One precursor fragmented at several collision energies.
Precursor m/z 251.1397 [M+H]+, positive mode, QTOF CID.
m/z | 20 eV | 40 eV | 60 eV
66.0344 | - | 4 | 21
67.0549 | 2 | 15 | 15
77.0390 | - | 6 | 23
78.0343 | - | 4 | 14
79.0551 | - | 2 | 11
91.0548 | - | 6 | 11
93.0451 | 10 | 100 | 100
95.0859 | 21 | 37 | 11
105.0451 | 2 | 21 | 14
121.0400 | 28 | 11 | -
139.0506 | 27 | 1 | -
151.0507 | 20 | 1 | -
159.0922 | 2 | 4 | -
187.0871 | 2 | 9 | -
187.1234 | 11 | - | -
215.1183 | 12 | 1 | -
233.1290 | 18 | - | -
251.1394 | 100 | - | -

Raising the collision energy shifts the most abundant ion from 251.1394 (C13H19N2O3+) to 93.0451 (C5H5N2+).
{"formula": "C13H18N2O3", "smiles": "O=C(O)c1cccc(NCC2(CCO)CCC2)n1"}
